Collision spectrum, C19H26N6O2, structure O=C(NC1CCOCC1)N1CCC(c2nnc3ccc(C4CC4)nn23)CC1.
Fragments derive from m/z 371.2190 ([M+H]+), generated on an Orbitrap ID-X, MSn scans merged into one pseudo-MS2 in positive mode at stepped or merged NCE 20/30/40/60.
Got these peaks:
+++, >30% | 187.0977; 227.1290; 244.1554; 270.1347
++, 5-30% | 41.0386; 82.0650; 121.0507; 159.0664; 161.0821; 371.2188
+, <5% | 81.0446; 171.0665; 174.1026; 185.0822; 230.1036; 242.1398
